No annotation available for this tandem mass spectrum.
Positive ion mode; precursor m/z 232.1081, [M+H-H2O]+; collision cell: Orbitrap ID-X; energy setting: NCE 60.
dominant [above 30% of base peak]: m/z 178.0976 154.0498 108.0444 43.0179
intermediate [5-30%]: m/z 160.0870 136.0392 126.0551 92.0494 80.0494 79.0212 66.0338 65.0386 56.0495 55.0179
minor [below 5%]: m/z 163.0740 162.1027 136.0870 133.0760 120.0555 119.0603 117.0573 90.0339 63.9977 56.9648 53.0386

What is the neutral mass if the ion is [M+H-H2O]+? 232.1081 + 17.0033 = 249.1114 Da.
There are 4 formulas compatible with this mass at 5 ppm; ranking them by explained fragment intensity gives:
C12H15N3O3 +0.2 ppm, 84%
C9H16FN3O4 -4.4 ppm, 57%
C7H16ClN7O +3.6 ppm, 44%
We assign C12H15N3O3, which fits the MS/MS peaks best (+0.2 ppm; RDBE = 7).
Which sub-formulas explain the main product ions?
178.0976 C9H12N3O+, loss of C3H2O
160.0870 C9H10N3+, loss of C3H4O2
55.0179 C3H3O+, loss of C9H11N3O
43.0179 C2H3O+, loss of C10H11N3O
Fragments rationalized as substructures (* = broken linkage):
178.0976 *n1c(=O)cc(C)c2c(C)n(C)nc21
55.0179 *CCC(*)=O
Structure: Cc1cc(=O)n(CCC(=O)O)c2nn(C)c(C)c12 (C12H15N3O3).
